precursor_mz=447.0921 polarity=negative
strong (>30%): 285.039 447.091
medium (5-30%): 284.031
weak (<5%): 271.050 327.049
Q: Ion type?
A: [M-H]-
Q: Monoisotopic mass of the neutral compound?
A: 448.1006
Q: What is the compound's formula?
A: C21H20O11
Q: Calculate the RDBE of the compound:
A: 12
Q: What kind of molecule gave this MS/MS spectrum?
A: Flavonoid glycosides
Q: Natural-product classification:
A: Shikimates and Phenylpropanoids; Flavonoids
Q: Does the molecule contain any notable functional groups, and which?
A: phenol; alcohol; glycoside; benzene ring
Q: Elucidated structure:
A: O=c1c(O)c(-c2ccc(O)cc2)oc2cc(OC3OC(CO)C(O)C(O)C3O)cc(O)c12
Q: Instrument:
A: Orbitrap ID-X
Q: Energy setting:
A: 20% (normalized)
